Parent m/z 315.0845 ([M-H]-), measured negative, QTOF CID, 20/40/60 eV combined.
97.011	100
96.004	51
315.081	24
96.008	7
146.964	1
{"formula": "C13H20N2O3S2", "groups": "amide, sulfonamide, piperidine, thiophene", "smiles": "CCS(=O)(=O)N1CCC(NC(=O)Cc2cccs2)CC1"}
